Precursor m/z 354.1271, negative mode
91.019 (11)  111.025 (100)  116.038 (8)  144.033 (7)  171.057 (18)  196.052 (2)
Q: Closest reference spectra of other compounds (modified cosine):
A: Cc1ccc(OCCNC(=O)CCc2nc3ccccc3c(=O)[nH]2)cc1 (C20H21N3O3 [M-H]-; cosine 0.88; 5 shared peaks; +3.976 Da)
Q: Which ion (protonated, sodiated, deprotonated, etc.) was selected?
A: [M-H]-
Q: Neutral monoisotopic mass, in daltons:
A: 355.1332
Q: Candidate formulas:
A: C19H18FN3O3 (+3.3 ppm), C14H27ClFN3S2 (+7.0 ppm), C12H15F2N9O2 (+7.6 ppm), C9H22FN9OS2 (-8.2 ppm), C14H21N5O4S (+8.3 ppm); 71 CHNOPSFCl formulas within 10 ppm
Q: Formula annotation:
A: C19H18FN3O3
Q: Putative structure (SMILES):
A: O=C(CCc1nc2ccccc2c(=O)[nH]1)NCCOc1ccccc1F
Q: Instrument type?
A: Bruker timsTOF Pro 2
Q: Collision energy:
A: 60 eV
Q: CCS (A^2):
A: 183.8
